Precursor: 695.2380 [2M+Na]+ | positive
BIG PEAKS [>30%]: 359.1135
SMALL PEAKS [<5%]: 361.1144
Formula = C17H21ClN2O3
Precursor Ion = C34H42Cl2N4NaO6+
Instrument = Bruker timsTOF Pro 2
Collision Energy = 20 eV
Ccs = 249.3
